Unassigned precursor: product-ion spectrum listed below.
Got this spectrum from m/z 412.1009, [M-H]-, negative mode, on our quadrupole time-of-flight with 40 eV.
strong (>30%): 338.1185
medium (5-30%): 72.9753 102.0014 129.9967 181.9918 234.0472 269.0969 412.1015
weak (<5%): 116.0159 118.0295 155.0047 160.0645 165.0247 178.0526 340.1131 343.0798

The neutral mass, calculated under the [M-H]- assumption, is 412.1009 + 1.0073 = 413.1082 Da.
Accurate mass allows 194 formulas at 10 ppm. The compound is C17H23N3O5S2 (+0.6 ppm, 8 rings plus double bonds).
Fragment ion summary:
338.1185 C15H20N3O4S-, loss of C2H2OS
269.0969 C12H17N2O3S-, loss of C5H5NO2S
181.9918 C7H4NO3S-, loss of C10H18N2O2S
129.9967 C4H4NO2S-, loss of C13H18N2O3S
72.9753 C2HOS-, loss of C15H21N3O4S
Likely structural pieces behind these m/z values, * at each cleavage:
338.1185 *CN(*)CC(=O)Nc1ccc(S(=O)(=O)N2CC(C)OC(C)C2)cc1
269.0969 *Nc1ccc(S(=O)(=O)N2CC(C)OC(C)C2)cc1
181.9918 *C(=O)Nc1ccc(S(*)(=O)=O)cc1
72.9753 *SCC(*)=O
Correct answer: CC1CN(S(=O)(=O)c2ccc(NC(=O)CN3CSCC3=O)cc2)CC(C)O1 with formula C17H23N3O5S2
